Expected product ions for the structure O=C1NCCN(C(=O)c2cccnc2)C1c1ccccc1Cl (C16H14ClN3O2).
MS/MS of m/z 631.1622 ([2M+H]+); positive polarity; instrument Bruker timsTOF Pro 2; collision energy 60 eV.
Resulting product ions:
# HIGH, over 30%
106.0296 [C6H4NO+]	149.0708 [C8H9N2O+]
# MID, 5 to 30%
78.0335 [C5H4N+]	108.0442 [C6H6NO+]
CCS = 235.9
